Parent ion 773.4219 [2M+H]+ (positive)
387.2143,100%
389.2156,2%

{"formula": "C19H26N6O3", "instrument": "Bruker timsTOF Pro 2", "collision_energy": "40 eV", "ccs": "263.4"}
